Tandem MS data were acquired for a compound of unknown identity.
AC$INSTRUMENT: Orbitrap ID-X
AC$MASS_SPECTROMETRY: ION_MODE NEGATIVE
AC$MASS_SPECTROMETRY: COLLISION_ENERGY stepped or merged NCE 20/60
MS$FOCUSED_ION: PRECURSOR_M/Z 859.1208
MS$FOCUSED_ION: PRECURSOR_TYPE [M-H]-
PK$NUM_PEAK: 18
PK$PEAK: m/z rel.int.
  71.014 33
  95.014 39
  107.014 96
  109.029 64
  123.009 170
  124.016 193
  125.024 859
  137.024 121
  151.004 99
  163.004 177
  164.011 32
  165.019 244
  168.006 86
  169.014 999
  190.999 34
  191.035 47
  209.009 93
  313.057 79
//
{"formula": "C37H32O24", "groups": "ester; phenol; alcohol; methoxy; benzene ring", "smiles": "COC(=O)Cc1c(C(=O)OC2C(OC(=O)c3cc(O)c(O)c(O)c3)OC(COC(=O)c3cc(O)c(O)c(O)c3)C(O)C2OC(=O)c2cc(O)c(O)c(O)c2)cc(O)c(O)c1O"}
